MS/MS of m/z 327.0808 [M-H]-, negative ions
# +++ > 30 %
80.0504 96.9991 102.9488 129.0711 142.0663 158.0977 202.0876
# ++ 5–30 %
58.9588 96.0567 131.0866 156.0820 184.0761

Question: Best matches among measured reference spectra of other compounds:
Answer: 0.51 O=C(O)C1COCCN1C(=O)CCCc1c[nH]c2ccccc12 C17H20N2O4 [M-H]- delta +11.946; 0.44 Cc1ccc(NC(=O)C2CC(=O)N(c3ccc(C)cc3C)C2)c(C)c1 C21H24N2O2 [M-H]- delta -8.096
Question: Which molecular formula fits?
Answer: C17H16N2O3S
Question: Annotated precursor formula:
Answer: C17H15N2O3S-
Question: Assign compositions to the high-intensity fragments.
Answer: 202.0876 C12H12NO2-; 158.0977 C11H12N-; 142.0663 C10H8N-
Question: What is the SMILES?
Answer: O=C1OC2(CCN(C(=O)Nc3cccs3)CC2)c2ccccc21
Question: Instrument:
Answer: Orbitrap ID-X
Question: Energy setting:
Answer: 60% (normalized)
